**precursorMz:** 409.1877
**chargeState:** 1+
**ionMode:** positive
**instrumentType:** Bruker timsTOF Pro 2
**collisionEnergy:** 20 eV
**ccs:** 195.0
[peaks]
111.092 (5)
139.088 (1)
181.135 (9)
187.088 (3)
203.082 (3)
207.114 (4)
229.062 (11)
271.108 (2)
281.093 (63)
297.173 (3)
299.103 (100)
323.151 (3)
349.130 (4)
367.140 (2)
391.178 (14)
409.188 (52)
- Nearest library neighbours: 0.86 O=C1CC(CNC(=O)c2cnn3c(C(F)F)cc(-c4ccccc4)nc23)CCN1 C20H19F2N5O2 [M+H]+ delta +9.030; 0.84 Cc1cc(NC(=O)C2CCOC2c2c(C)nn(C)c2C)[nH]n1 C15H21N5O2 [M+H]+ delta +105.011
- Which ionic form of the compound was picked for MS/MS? [M+H]+
- Give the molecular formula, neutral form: C22H24N4O4
- What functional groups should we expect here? amide, benzene ring, furan, pyrazole
- Assigned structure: CC(C)n1cc(C2OCCC2C(=O)Nc2cccc(NC(=O)c3ccoc3)c2)cn1
- What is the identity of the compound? N-{3-[(2S,3S)-2-[1-(propan-2-yl)-1H-pyrazol-4-yl]oxolane-3-amido]phenyl}furan-3-carboxamide
